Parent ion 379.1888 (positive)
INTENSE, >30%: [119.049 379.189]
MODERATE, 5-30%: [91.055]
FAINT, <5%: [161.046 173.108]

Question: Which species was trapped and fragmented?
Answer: [M+H]+
Question: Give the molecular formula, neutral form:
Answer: C20H22N6O2
Question: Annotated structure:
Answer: Cc1cccc(C(=O)N2CCCN(C(=O)c3cnc4c(c3)nnn4C)CC2)c1
Question: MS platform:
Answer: Bruker timsTOF Pro 2
Question: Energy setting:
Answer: 20 eV
Question: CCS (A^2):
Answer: 193.2
